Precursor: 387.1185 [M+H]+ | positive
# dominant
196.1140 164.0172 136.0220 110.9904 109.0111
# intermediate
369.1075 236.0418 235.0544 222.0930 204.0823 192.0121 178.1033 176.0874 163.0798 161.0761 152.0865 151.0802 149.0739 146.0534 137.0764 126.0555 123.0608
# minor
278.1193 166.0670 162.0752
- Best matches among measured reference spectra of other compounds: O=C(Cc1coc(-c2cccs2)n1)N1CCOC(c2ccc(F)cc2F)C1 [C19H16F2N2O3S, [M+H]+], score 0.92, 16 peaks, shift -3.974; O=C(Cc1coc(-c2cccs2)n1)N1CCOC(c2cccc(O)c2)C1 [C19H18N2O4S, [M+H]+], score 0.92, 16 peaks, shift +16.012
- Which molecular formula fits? C20H19FN2O3S
- What's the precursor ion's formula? C20H20FN2O3S+
- Fragmentation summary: 196.1140 C11H15FNO+, 178.1033 C11H13FN+, 136.0220 C7H6NS+
- Best-matching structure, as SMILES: c1cc(F)c(C)cc1C1CN(C(=O)Cc2coc(-c3cccs3)n2)CCO1
- Molecule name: 1-[2-(4-fluoro-3-methylphenyl)morpholin-4-yl]-2-[2-(thiophen-2-yl)-1,3-oxazol-4-yl]ethan-1-one
- Which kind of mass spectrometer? Bruker timsTOF Pro 2
- Which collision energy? 40 eV
- Collision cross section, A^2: 196.9
